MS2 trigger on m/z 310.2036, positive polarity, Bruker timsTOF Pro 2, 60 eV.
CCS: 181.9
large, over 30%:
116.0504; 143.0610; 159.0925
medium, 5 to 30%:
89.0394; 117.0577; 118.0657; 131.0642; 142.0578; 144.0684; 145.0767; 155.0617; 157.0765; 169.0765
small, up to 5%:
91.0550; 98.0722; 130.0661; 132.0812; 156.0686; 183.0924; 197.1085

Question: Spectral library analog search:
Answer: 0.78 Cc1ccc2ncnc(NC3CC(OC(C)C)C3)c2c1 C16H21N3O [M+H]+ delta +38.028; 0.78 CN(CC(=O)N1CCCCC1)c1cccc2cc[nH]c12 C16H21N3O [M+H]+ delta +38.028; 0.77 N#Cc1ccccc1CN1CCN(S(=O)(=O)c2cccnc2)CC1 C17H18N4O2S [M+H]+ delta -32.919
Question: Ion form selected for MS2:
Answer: [M+H]+
Question: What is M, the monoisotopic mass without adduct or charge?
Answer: 309.1953
Question: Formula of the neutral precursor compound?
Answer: C18H23N5
Question: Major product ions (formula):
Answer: 159.0925 C10H11N2+; 143.0610 C9H7N2+; 116.0504 C8H6N+
Question: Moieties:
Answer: aniline nitrogen; nitrile; benzene ring; piperidine
Question: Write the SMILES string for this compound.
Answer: C1C(Cn2nc(C)nc2C)CCCN1c1ccc(C#N)cc1C
